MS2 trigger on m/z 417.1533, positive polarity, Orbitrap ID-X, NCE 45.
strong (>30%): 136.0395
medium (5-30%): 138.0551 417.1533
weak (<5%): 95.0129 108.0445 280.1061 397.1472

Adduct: [M+H]+
Formula: C21H19F3N4O2
Rdbe: 13
Smiles: COc1ccc(C(=O)N2CCCn3nc(-c4ccc(C(F)(F)F)cc4)cc3C2)cn1
Name: 2-METHOXY-5-{2-[4-(TRIFLUOROMETHYL)PHENYL]-4H,5H,6H,7H,8H-PYRAZOLO[1,5-A][1,4]DIAZEPINE-5-CARBONYL}PYRIDINE
